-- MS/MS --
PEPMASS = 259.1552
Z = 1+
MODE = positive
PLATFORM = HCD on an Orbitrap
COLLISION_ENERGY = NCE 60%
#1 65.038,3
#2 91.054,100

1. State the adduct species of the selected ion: [M+H]+
2. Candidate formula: C14H18N4O
3. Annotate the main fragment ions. 91.054 C7H7+
4. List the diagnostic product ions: 91.054 = benzyl/tropylium
5. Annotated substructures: tertiary amine, benzene ring, piperidine
6. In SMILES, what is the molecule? O=c1[nH]nc(C2CCCN(Cc3ccccc3)C2)[nH]1
